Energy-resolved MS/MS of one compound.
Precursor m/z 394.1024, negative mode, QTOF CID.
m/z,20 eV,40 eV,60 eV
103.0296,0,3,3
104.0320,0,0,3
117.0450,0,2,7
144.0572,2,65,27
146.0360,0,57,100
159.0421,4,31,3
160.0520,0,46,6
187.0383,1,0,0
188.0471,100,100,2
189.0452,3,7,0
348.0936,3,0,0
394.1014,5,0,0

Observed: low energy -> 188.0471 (C9H6N3O2-) base peak; high energy -> 146.0360 (C7H4N3O-) base peak.
1. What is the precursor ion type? [M+HCOO]-
2. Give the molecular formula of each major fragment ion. 188.0471 C9H6N3O2-; 160.0520 C8H6N3O-; 159.0421 C8H6F3-; 146.0360 C7H4N3O-; 144.0572 C8H6N3-
3. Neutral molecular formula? C17H14F3N3O2
4. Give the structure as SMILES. O=c1c2ccncc2ncn1CC(O)Cc1ccc(C(F)(F)F)cc1
